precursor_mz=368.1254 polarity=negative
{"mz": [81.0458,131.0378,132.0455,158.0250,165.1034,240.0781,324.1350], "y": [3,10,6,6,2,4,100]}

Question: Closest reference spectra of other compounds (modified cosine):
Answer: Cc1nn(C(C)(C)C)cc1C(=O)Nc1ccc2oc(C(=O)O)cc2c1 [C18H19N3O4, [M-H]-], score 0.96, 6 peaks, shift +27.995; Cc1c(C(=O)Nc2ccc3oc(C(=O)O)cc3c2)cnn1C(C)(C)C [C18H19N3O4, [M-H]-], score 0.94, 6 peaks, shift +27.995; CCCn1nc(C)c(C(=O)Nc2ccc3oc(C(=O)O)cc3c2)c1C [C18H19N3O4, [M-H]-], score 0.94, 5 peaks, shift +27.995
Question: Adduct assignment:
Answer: [M-H]-
Question: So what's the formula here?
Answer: C19H19N3O5
Question: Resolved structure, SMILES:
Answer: Cc1c(C(=O)Nc2ccc3oc(C(=O)O)cc3c2)cnn1C1CCOCC1
Question: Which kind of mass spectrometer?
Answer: Bruker timsTOF Pro 2
Question: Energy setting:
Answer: 20/40/60 eV combined
Question: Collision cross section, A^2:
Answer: 206.2
